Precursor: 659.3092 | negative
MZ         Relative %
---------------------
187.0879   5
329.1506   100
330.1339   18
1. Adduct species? [2M-H]-
2. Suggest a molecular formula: C18H22N2O4
3. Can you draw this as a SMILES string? CCn1cc(C(=O)NC2(CC(=O)O)CCOCC2)c2ccccc21
4. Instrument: Bruker timsTOF Pro 2
5. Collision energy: 40 eV
6. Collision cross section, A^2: 246.5
